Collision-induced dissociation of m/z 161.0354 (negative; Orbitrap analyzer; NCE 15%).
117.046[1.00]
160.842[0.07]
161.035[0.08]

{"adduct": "[M-H]-", "formula": "C8H6N2O2", "fragments": "117.046 C7H5N2-", "smiles": "O=C(O)c1n[nH]c2ccccc12", "name": "Indazole-3-carboxylic acid"}
